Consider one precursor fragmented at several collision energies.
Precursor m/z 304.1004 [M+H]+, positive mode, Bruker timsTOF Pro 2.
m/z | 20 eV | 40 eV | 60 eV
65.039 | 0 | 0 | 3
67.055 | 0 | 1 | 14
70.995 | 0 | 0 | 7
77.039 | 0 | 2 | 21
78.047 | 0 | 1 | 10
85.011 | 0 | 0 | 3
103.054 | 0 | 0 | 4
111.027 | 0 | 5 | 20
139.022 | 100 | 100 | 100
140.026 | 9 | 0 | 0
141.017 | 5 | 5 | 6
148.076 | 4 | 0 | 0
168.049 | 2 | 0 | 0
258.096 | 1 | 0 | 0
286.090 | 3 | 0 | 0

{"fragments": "139.022 C7H7OS+, 111.027 C6H7S+, 77.039 C6H5+", "formula": "C16H17NO3S", "name": "3-[(3,5-dimethylthiophen-2-yl)formamido]-2-phenylpropanoic acid", "smiles": "Cc1cc(C)c(C(=O)NCC(C(=O)O)c2ccccc2)s1"}
